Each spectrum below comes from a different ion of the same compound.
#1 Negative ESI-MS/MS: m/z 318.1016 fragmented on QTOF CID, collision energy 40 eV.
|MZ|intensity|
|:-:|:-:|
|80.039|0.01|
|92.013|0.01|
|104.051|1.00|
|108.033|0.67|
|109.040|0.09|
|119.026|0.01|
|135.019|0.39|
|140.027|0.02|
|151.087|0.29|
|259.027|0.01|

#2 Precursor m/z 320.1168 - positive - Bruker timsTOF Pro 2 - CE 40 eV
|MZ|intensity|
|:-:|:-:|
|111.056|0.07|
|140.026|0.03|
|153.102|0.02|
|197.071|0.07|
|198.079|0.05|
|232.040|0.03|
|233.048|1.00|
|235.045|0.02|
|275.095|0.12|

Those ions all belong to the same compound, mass 319.1089 from 318.1016 as [M-H]-; 319.1095 from 320.1168 as [M+H]+.
Q: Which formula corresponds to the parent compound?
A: C16H18ClN3O2
Q: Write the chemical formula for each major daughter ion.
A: from the [M+H]+ precursor, 275.095 C15H16ClN2O+, 233.048 C12H10ClN2O+, 111.056 C5H7N2O+
Q: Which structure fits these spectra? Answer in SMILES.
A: c1ncc(OCCC)cc1NC(=O)C(N)c1cccc(Cl)c1
Q: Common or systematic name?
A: 2-amino-2-(3-chlorophenyl)-N-(5-propoxypyridin-3-yl)acetamide
